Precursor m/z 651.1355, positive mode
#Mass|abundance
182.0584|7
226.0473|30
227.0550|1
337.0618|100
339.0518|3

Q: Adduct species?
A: [2M+Na]+
Q: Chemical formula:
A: C16H14N2O3S
Q: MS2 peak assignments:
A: 337.0618 C16H14N2NaO3S+; 226.0473 C11H9NNaO3+; 182.0584 C10H9NNaO+
Q: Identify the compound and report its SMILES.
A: Cc1nc(C(=O)OC(C)c2nccs2)c(-c2ccccc2)o1
Q: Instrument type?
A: Bruker timsTOF Pro 2
Q: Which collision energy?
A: stepped 20/40/60 eV
Q: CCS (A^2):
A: 247.7
